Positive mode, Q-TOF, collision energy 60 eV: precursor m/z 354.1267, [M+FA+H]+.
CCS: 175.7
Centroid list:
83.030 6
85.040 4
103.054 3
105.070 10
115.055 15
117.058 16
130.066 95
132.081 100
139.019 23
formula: C15H18FN3OS
groups: urea; benzene ring; thiazole; aryl fluoride
smiles: CC(Cc1ccccc1F)NC(=O)NC(C)c1nccs1
